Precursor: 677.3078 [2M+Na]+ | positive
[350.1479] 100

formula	C18H21N3O3
rdbe	10
instrument	Bruker timsTOF Pro 2
collision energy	20/40/60 eV combined
ccs	270.3
